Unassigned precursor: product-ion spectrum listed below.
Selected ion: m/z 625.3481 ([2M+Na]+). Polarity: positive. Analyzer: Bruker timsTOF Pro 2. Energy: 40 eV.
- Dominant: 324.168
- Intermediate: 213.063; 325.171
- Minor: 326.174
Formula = C17H23N3O2
Smiles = C1CN(C(=O)NCc2cccc(NC(C)=O)c2)CCC1C=C
